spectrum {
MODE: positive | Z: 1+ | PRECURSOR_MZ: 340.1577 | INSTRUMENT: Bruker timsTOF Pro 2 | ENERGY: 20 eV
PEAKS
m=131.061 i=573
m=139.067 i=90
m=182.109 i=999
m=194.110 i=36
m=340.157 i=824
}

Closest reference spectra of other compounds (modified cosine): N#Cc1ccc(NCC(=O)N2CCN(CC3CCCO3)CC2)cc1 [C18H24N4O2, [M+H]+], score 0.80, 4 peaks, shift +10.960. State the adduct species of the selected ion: [M+H]+. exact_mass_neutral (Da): 339.1495. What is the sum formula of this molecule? C18H18FN5O. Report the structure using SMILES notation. N#Cc1ccc(NCC(=O)N2CCN(c3ccc(F)cn3)CC2)cc1.
